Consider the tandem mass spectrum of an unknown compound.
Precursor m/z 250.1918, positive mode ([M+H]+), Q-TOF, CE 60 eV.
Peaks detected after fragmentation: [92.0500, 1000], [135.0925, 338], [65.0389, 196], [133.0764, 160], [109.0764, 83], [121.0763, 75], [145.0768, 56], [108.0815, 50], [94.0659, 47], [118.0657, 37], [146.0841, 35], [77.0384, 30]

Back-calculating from [M+H]+, 250.1918 - 1.0073 yields a neutral mass of 249.1845 Da.
Filtering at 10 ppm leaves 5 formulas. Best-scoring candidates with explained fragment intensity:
C14H23N3O +1.7 ppm, 97%
C11H24FN3O2 -2.9 ppm, 0%
C12H28NO2P -5.0 ppm, 0%
C7H20FN9 +7.8 ppm, 30%
Final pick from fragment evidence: C14H23N3O, at +1.7 ppm, RDBE 5.
So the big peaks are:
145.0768 C9H9N2+, loss of C5H15NO
135.0925 C8H11N2+, loss of C6H13NO
133.0764 C8H9N2+, loss of C6H15NO
121.0763 C7H9N2+, loss of C7H15NO
109.0764 C6H9N2+, loss of C8H15NO
92.0500 C6H6N+, loss of C8H18N2O
65.0389 C5H5+, loss of C9H19N3O
Substructure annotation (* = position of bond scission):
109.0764 *N(*)c1cccc(C)n1
92.0500 *c1cccc(C)n1
Hence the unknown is CCC(CO)N1CCN(c2cccc(C)n2)CC1, corresponding to C14H23N3O.
